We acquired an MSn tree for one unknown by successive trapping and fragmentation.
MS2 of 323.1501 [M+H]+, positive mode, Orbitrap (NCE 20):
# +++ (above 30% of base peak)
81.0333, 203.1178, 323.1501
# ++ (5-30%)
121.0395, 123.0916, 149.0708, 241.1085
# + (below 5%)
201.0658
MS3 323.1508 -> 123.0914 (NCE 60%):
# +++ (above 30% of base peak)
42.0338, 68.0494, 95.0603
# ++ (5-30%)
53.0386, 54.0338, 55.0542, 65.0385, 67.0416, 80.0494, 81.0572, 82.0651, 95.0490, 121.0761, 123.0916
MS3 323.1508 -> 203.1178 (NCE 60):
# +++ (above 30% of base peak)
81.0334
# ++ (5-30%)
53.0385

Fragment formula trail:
C18H19N4O2+ -(C11H8N2O2)-> C7H11N2+
1. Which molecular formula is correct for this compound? C18H18N4O2
2. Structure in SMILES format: Cn1nc2c(c1C(=O)N(Cc1ccco1)c1ccccn1)CCC2
